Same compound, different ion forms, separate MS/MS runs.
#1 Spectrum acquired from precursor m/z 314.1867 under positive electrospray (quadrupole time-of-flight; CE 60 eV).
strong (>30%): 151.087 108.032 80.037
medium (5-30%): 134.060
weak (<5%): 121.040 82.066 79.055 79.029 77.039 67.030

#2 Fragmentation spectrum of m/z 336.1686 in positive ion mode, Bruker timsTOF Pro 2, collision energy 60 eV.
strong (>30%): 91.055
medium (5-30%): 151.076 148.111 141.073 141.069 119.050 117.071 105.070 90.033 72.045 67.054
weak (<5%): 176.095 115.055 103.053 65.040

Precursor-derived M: 313.1794 from 314.1867 as [M+H]+, 313.1794 from 336.1686 as [M+Na]+.
{"formula": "C18H23N3O2", "fragments": "from the [M+H]+ precursor, 151.087 C8H11N2O+, 134.060 C8H8NO+, 108.032 C5H4N2O+, 80.037 C4H4N2+, 79.029 C4H3N2+", "smiles": "Cc1ccc2c(c1)OC(C)CN2C(=O)c1cc(CC(C)C)n[nH]1"}
